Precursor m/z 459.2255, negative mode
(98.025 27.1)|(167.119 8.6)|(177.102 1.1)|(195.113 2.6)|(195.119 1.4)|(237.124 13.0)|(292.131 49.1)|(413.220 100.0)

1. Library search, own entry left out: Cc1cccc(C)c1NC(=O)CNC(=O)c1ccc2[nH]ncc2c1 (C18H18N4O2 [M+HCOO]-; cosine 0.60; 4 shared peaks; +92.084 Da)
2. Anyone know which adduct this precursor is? [M+HCOO]-
3. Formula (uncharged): C22H30N4O4
4. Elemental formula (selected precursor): C23H31N4O6-
5. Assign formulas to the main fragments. 413.220 C22H29N4O4-, 292.131 C14H18N3O4-, 237.124 C12H17N2O3-, 167.119 C9H15N2O-, 98.025 C4H4NO2-
6. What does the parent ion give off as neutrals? CH2O2 (formic acid from the adduct) to 413.220
7. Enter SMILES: CN(Cc1ccccc1)C(=O)NCCC(=O)NC1CCC(N2C(=O)CCC2=O)CC1
8. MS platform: Bruker timsTOF Pro 2
9. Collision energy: stepped 20/40/60 eV
10. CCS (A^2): 207.8
